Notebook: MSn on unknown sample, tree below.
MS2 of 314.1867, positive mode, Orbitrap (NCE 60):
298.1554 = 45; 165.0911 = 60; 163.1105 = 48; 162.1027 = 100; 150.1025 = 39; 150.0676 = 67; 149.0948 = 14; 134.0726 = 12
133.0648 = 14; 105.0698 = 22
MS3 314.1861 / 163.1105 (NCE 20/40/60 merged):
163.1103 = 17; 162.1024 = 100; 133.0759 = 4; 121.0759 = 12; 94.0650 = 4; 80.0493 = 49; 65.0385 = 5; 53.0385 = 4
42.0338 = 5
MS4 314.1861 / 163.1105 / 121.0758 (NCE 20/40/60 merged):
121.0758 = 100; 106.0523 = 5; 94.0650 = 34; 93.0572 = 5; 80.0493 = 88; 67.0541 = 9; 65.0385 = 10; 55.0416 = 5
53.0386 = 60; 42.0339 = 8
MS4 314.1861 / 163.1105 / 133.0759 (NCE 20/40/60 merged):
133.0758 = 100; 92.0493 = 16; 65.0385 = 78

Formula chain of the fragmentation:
C18H24N3O2+, minus C9H11O2 gives C9H13N3+, minus C2H4N gives C7H9N2+
C18H24N3O2+, minus C9H11O2 gives C9H13N3+, minus CH4N gives C8H9N2+
ADDUCT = [M+H]+
FORMULA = C18H23N3O2
SMILES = COc1ccc(CCNc2nc(C)nc3c2CCC3)cc1OC
